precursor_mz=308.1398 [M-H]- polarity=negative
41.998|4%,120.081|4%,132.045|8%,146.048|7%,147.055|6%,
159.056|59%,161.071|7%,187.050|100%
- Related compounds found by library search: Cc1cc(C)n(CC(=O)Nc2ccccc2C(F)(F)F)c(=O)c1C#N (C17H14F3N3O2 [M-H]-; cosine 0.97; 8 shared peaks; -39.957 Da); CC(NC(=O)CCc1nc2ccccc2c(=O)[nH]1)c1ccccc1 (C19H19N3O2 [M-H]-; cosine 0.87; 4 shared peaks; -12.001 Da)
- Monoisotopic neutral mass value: 309.1477
- Formula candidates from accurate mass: C18H19N3O2 (-2.1 ppm), C11H16FN9O (+2.9 ppm), C10H21ClFN7O (-3.0 ppm), C12H24ClN3O4 (+5.0 ppm); 13 CHNOPSFCl formulas within 5 ppm
- Molecular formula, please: C18H19N3O2
- Are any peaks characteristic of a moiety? 41.998 = cyanate
- Functional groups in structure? amide, nitrile, benzene ring, pyridine
- Proposed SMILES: Cc1ccc(NC(=O)Cn2c(C)cc(C)c(C#N)c2=O)cc1C
- Instrument: Orbitrap ID-X
- Collision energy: 60% (normalized)
